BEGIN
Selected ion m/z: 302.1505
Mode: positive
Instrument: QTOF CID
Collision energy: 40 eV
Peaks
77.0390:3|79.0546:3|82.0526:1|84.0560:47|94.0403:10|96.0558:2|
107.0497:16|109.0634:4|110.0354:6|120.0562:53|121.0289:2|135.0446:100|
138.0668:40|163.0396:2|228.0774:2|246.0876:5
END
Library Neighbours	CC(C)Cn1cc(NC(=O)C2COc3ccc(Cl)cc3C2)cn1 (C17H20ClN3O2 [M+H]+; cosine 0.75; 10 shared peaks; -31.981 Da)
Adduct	[M+H]+
Neutral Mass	301.1426
Candidate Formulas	C16H19N3O3 (+1.9 ppm), C11H20ClN7O (+4.8 ppm), C16H19F4N (-7.1 ppm); 30 CHNOPSFCl formulas within 10 ppm
Formula	C16H19N3O3
Fragments	246.0876 C12H12N3O3+, 138.0668 C6H8N3O+, 135.0446 C8H7O2+, 120.0562 C6H6N3+, 110.0354 C4H4N3O+, 107.0497 C7H7O+, 94.0403 C4H4N3+, 84.0560 C3H6N3+
Neutral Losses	C4H8 (butene) to 246.0876
Smiles	n1(CC(C)C)nccc1NC(=O)C1COc2ccccc2O1
